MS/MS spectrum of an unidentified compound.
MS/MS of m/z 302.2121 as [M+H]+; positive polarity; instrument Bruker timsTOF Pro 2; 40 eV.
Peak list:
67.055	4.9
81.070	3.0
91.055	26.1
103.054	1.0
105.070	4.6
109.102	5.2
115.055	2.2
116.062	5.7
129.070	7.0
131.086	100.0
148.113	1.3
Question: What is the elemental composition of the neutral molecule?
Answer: C19H27NO2
Question: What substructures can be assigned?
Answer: amide; alcohol; benzene ring
Question: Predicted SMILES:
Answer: Cc1ccccc1C1(C(=O)NCC2CCCC(CO)C2)CC1
Question: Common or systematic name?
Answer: N-{[(1S,3R)-3-(hydroxymethyl)cyclohexyl]methyl}-1-(2-methylphenyl)cyclopropane-1-carboxamide
